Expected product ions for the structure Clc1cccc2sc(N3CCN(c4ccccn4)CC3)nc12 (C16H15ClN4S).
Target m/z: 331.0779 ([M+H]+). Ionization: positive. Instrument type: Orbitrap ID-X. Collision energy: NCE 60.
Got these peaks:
211.0089 (639, C9H8ClN2S+), 183.9980 (217), 169.9823 (145, C7H5ClNS+), 147.0914 (514, C9H11N2+), 142.9714 (63), 132.0679 (87, C8H8N2+), 121.0757 (999, C7H9N2+), 96.0441 (274)
